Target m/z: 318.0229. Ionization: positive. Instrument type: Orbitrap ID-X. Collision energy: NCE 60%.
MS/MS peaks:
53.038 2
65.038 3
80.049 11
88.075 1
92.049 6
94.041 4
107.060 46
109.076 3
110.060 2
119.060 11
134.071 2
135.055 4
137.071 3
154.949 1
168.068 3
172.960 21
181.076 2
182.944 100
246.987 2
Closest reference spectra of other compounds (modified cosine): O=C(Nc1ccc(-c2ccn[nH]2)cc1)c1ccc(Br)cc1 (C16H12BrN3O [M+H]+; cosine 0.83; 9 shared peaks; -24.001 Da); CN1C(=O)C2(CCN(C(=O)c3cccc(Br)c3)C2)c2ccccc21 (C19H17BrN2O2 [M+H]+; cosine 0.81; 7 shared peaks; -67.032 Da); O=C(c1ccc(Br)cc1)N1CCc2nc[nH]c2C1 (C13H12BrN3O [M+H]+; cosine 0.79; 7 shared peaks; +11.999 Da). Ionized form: [M+H]+. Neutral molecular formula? C14H12BrN3O. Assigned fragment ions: 182.944 C7H4BrO+, 119.060 C7H7N2+, 107.060 C6H7N2+. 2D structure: n1cnc2c(c1)CN(C(=O)c1cccc(Br)c1)CC2.
